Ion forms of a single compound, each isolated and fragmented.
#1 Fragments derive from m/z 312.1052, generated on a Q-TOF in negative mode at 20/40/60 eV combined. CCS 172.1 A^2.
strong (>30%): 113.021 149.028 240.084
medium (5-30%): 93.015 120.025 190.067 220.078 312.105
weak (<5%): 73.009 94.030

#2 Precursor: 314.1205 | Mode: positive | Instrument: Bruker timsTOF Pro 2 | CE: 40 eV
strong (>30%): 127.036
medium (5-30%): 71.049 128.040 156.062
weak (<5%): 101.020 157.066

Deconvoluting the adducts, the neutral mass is 313.1125 from 312.1052 as [M-H]-; 313.1132 from 314.1205 as [M+H]+.
FORMULA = C15H17F2NO4
FRAGMENTS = from the [M+H]+ precursor, 156.062 C8H8F2N+, 127.036 C7H5F2+, 71.049 C4H7O+
SMILES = O=C(O)CCN(Cc1cccc(F)c1F)C(=O)C1CCCO1
NAME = 3-{N-[(2,3-difluorophenyl)methyl]-1-(oxolan-2-yl)formamido}propanoic acid
